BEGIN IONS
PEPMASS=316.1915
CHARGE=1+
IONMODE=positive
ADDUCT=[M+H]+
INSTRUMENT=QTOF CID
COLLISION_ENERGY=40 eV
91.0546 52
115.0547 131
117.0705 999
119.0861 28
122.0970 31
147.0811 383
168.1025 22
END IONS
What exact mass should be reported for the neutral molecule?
315.1834
Formula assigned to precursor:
C19H26NO3+
Product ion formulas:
147.0811 C10H11O+; 122.0970 C8H12N+; 117.0705 C9H9+; 115.0547 C9H7+; 91.0546 C7H7+
What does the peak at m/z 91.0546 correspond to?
C7H7+
Precursor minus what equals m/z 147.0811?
C9H15NO2
Fingerprint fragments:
91.0546 = benzyl/tropylium
Anyone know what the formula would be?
C19H25NO3
What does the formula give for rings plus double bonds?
8
Substructures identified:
carboxylic acid, tertiary amine, benzene ring, pyrrolidine
Structure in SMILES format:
O=C(O)C12CCCCC1CN(Cc1cccc3c1CCOC3)C2
